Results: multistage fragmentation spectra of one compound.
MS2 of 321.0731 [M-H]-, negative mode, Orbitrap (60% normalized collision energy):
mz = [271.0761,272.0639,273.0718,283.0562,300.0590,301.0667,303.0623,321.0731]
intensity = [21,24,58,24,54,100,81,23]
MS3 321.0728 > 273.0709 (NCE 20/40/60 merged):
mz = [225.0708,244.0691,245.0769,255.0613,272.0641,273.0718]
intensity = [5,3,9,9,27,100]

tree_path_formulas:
C20H11F2O2- -(CHFO)-> C19H10FO-
1. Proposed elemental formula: C20H12F2O2
2. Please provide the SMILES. Oc1c(F)cc2ccccc2c1-c1c(O)c(F)cc2ccccc12
3. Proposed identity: (S)-3,3'-Difluoro-[1,1'-binaphthalene]-2,2'-diol
